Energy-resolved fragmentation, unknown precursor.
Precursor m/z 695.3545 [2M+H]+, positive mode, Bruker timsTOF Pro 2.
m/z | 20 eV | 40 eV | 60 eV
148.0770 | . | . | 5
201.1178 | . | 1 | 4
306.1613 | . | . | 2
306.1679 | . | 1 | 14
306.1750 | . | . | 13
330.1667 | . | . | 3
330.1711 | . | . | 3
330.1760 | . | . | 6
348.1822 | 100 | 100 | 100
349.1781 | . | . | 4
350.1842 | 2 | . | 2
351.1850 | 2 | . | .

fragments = 348.1822 C20H22N5O+
formula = C20H21N5O
smiles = CC(=O)Nc1cccc(CN2CCn3c(nnc3-c3ccccc3)C2)c1
